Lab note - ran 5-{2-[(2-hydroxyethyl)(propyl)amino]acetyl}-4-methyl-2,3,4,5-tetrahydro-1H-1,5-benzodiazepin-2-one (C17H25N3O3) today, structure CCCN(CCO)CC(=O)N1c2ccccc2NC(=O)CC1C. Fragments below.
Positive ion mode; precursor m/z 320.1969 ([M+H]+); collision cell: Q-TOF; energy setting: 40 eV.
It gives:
masses: [74.061, 88.077, 116.108]
heights: [6, 14, 100]
ion: ["C3H8NO+", "C4H10NO+", "C6H14NO+"]
